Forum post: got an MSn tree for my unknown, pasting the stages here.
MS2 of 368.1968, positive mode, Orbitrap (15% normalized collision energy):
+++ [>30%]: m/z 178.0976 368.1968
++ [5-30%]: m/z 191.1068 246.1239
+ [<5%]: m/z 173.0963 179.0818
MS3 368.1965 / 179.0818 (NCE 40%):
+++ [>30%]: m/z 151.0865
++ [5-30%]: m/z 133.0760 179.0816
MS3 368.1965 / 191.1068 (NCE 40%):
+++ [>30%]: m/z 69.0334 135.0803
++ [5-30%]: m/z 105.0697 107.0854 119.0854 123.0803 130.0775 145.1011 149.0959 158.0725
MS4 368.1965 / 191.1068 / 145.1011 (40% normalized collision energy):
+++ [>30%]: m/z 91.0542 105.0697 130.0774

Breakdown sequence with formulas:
C21H26N3O3+, minus C9H11N3O gives C12H15O2+, minus CH2O2 gives C11H13+
1. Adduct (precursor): [M+H]+
2. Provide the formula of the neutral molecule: C21H25N3O3
3. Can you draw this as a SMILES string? Cc1ccc(OCCCC(=O)N2CCCc3ccc(C(N)=O)nc32)cc1C
